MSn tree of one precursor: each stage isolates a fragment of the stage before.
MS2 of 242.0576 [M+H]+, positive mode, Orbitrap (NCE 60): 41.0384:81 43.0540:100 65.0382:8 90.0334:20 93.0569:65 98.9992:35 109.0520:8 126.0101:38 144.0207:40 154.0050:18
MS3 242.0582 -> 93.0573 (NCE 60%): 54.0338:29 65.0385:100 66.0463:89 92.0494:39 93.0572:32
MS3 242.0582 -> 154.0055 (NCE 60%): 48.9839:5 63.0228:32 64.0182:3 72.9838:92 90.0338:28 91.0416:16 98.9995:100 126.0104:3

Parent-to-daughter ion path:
C11H13ClNO3+ -(C5H6ClO3)-> C6H7N+
C11H13ClNO3+ -(C4H8O2)-> C7H5ClNO+
{"formula": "C11H12ClNO3", "smiles": "CC(C)C(=O)Nc1ccc(Cl)c(C(=O)O)c1", "name": "2-chloro-5-(2-methylpropanamido)benzoic acid"}
